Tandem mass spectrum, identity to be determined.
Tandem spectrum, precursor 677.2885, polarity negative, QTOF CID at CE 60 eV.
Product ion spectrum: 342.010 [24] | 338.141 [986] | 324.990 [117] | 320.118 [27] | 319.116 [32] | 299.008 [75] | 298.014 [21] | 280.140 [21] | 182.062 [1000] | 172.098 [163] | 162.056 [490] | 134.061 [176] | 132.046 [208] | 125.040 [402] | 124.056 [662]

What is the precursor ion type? [2M-H]-
Give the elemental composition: C17H22FNO5
Resolved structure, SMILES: Cc1ccc(F)c(OCC(=O)NCC(C(=O)O)C2CCOCC2)c1
Proper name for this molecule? 3-[2-(2-fluoro-5-methylphenoxy)acetamido]-2-(oxan-4-yl)propanoic acid
